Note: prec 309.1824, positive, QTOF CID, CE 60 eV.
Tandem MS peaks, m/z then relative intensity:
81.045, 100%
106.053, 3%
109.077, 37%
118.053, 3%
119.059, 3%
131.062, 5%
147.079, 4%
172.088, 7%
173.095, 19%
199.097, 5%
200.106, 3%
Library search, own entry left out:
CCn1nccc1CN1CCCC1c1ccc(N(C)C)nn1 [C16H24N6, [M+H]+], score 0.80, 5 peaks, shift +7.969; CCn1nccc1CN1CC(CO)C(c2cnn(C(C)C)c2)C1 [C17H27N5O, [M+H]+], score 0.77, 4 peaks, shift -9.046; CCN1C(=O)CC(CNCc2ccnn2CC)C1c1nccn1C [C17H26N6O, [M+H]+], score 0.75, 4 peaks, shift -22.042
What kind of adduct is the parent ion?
[M+H]+
Q: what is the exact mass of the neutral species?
308.1749
Which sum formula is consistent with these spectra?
C17H20N6
Q: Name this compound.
3-(3-cyclopropyl-1H-1,2,4-triazol-5-yl)-N-[(1-ethyl-1H-pyrazol-4-yl)methyl]aniline
Elucidated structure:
CCn1cc(CNc2cccc(-c3nc(C4CC4)n[nH]3)c2)cn1
